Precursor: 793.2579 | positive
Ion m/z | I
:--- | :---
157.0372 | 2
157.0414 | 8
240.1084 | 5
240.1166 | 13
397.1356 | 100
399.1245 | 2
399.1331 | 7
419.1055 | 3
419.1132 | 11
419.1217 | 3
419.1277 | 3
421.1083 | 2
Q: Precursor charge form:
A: [2M+H]+
Q: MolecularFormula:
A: C20H20N4O3S
Q: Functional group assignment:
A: amide, sulfonamide, benzene ring, piperidine
Q: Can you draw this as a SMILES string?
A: O=C(c1ccc2nccnc2c1)N1CCC(NS(=O)(=O)c2ccccc2)CC1
Q: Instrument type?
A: Bruker timsTOF Pro 2
Q: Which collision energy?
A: 40 eV
Q: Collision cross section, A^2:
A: 267.0
